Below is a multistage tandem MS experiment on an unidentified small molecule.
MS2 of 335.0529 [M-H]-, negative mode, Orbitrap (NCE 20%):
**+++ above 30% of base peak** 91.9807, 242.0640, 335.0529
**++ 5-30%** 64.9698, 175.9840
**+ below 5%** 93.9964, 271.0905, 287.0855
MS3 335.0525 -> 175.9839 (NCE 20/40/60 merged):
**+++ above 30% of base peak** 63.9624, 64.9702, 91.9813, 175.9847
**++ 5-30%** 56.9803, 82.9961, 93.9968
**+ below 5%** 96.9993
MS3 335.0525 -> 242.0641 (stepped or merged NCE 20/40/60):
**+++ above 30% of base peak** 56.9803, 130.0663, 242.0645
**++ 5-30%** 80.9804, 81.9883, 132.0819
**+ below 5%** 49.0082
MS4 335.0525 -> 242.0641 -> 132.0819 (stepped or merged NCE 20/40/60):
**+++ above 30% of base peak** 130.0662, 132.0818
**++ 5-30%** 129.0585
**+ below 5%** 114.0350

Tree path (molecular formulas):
C15H15N2O3S2- -(C10H9NO)-> C5H6NO2S2-
C15H15N2O3S2- -(CH3NO2S)-> C14H12NOS- -(C5H2OS)-> C9H10N-
Suggest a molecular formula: C15H16N2O3S2. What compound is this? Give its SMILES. CNS(=O)(=O)c1csc(C(=O)N2CCc3cccc(C)c32)c1.
